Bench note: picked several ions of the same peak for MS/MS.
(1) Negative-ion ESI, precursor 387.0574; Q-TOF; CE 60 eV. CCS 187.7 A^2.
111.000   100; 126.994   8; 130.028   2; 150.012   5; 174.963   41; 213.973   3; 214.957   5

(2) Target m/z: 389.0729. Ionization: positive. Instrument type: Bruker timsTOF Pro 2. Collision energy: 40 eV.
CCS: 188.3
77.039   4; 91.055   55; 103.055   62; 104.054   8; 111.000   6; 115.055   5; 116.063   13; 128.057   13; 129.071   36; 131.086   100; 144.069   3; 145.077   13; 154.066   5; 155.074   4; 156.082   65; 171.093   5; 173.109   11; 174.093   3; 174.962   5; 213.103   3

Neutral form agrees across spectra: 388.0647 from 387.0574 as [M-H]-; 388.0656 from 389.0729 as [M+H]+.
What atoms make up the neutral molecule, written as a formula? C19H17ClN2O3S
Can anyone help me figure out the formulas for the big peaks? from the [M-H]- precursor, 174.963 C6H4ClO2S-; 111.000 C6H4Cl-
Please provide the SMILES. O=S(=O)(Cc1nc(C2(c3ccccc3)CCC2)no1)c1ccc(Cl)cc1
